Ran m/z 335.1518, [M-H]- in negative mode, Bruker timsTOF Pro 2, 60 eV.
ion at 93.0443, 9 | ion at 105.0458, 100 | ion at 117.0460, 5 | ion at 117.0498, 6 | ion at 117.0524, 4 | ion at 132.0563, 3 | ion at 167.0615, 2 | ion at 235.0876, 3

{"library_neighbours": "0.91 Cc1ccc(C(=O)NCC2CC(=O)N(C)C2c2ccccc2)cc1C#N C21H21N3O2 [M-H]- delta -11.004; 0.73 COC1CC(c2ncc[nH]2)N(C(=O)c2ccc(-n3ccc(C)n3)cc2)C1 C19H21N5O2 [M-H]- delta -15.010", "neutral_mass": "336.1586", "formula": "C19H20N4O2", "fragments": "117.0460 C7H5N2-; 105.0458 C6H5N2-; 93.0443 C5H5N2-", "smiles": "COC1CC(c2ncc[nH]2)N(C(=O)c2ccc3nccc(C)c3c2)C1"}
